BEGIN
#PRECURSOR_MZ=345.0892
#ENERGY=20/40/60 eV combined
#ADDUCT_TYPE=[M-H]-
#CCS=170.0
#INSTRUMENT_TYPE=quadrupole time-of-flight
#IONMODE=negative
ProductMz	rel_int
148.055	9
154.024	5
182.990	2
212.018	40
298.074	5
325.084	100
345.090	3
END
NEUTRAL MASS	346.0963
CANDIDATE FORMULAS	C17H15FN2O5 (-0.1 ppm), C15H17F3N2O2S (+0.6 ppm), C18H19FN2S2 (-2.6 ppm), C20H14N2O4 (+3.2 ppm), C14H25Cl2FO2S (+8.2 ppm); 100 CHNOPSFCl formulas within 10 ppm
FORMULA	C15H17F3N2O2S
FRAGMENTS	325.084 C15H15F2N2O2S-, 298.074 C14H14F2NO2S-, 212.018 C9H7FNO2S-
NEUTRAL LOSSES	FH (hydrogen fluoride) to 325.084
SMILES	C1(C(C)(C#N)N(C)S(=O)(=O)c2ccc(CC(F)(F)F)cc2)CC1
